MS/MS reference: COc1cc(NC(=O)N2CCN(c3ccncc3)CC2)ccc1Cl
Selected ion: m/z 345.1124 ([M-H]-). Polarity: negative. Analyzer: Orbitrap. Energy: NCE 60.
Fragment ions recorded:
93.045 100
107.061 18
162.103 15
